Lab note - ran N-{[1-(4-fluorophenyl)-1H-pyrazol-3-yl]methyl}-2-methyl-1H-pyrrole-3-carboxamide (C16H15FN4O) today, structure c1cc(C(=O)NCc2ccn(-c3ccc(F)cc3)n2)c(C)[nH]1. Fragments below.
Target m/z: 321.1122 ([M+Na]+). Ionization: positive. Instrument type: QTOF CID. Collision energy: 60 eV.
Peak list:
77.0387 100 C6H5+
78.0341 8 C5H4N+
78.0510 6
105.0335 20
107.0478 6
117.0600 11
145.0770 55
